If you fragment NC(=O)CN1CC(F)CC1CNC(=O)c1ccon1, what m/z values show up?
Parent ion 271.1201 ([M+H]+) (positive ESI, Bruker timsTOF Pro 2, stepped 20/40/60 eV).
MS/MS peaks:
high (30-100%): 226.099. mid (5-30%): 94.065 96.008 114.072 197.072 271.121. low (0-5%): 67.055 80.050 82.066 93.057 102.072 108.045 139.087 157.078 159.093 177.065 206.092 251.115.
Ion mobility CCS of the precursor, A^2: 155.5
